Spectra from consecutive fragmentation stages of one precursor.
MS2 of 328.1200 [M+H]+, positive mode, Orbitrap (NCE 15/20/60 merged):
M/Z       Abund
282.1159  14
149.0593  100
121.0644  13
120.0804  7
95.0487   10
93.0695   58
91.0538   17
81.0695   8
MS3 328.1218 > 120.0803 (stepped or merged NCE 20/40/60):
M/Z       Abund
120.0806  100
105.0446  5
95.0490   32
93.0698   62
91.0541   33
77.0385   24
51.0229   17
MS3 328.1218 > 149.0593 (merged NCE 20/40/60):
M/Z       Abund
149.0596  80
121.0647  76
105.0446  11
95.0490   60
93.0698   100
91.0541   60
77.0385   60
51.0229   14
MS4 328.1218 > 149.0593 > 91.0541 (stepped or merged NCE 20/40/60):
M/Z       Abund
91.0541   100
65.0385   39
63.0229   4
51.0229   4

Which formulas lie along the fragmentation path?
C15H22NO5S+ -(C7H12O5S)-> C8H10N+
C15H22NO5S+ -(C6H13NO3S)-> C9H9O2+ -(C2H2O2)-> C7H7+
Neutral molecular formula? C15H21NO5S. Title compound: 2-(3-methylphenyl)-2-[(oxan-2-yl)methanesulfonamido]acetic acid. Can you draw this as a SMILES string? Cc1cccc(C(NS(=O)(=O)CC2CCCCO2)C(=O)O)c1.
